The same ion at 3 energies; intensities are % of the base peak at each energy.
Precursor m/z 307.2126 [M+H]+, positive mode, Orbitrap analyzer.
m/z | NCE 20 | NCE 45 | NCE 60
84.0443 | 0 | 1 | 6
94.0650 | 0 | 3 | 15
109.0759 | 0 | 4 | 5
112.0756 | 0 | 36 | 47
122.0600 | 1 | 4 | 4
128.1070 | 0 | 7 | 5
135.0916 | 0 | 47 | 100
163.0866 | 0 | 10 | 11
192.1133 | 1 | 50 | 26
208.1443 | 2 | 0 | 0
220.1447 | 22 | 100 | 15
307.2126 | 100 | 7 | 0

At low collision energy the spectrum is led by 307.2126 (C16H27N4O2+); at high energy, 135.0916 (C8H11N2+) takes over.
FRAGMENTS	220.1447 C12H18N3O+, 192.1133 C10H14N3O+, 163.0866 C9H11N2O+, 135.0916 C8H11N2+, 112.0756 C6H10NO+, 94.0650 C6H8N+
FORMULA	C16H26N4O2
SMILES	C1(C(=O)NCCCN2CCOCC2)CCc2nc(C)[nH]c2C1
